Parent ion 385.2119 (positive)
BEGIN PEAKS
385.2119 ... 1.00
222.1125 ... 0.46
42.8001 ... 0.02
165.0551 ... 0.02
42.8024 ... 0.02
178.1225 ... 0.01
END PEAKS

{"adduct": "[M+H]+", "candidate_formulas": "C22H28N2O4 (-0.7 ppm), C15H34ClN4O3P (-2.8 ppm), C23H24N6 (-4.2 ppm); 32 CHNOPSFCl formulas within 5 ppm", "formula": "C22H28N2O4", "smiles": "COc1cccc(C(=O)NCCCN2CCOC(c3ccccc3)C2)c1OC", "instrument": "Orbitrap ID-X", "collision_energy": "20% (normalized)"}
